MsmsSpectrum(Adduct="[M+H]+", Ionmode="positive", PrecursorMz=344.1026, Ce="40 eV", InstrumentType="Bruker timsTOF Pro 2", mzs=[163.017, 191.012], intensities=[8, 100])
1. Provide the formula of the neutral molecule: C15H13F4N3O2
2. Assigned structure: Cc1noc(C2CCN(C(=O)c3cccc(C(F)(F)F)c3F)C2)n1
